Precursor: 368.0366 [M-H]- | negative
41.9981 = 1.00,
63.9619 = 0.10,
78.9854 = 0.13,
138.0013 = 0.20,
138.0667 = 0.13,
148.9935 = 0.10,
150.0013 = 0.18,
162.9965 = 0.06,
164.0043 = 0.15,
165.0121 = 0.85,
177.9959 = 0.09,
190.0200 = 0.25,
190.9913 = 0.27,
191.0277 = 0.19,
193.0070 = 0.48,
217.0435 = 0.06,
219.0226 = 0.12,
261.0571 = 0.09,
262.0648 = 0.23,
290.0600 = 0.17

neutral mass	369.0453
candidate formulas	C13H10F2N5O4P (+0.1 ppm), C17H11F4NO2S (-2.1 ppm), C14H15N3O5S2 (-3.9 ppm), C9H14Cl2FN9S (-4.1 ppm); 72 CHNOPSFCl formulas within 5 ppm
formula	C14H15N3O5S2
fragments	262.0648 C12H12N3O2S-, 193.0070 C8H5N2O2S-, 191.0277 C9H7N2OS-, 190.9913 C8H3N2O2S-, 165.0121 C7H5N2OS-, 150.0013 C7H4NOS-, 138.0013 C6H4NOS-, 41.9981 CNO-
diagnostic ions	41.9981 = cyanate
smiles	CS(=O)(=O)N1CCCC1C(=O)Nc1nc2cc3c(cc2s1)OCO3
instrument	Orbitrap ID-X
collision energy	60% (normalized)
